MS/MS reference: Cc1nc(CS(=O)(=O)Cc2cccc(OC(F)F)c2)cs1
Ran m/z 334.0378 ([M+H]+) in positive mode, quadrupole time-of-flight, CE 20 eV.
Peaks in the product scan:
BIG PEAKS:
334.0383 [C13H14F2NO3S2+] 112.0221 [C5H6NS+] 113.0296 [C5H7NS+]
MID-SIZE PEAKS:
157.0464 [C8H7F2O+] 269.0694 314.0343 [C13H13FNO3S2+] 250.0705
SMALL PEAKS:
228.0412 202.0689
